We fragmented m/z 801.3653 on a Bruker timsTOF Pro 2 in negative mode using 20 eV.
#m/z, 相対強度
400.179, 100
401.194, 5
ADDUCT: [2M-H]-
NEUTRAL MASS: 401.1852
FORMULA: C23H23N5O2
FRAGMENTS: 400.179 C23H22N5O2-
